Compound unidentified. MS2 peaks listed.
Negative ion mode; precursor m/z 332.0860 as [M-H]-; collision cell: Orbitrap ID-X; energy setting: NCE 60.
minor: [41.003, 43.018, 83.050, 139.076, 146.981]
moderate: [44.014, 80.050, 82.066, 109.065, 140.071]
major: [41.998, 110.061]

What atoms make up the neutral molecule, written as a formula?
C15H18ClF2NO3
Write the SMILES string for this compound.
O=C(NC(CCO)C1CCOCC1)c1cc(F)c(F)cc1Cl
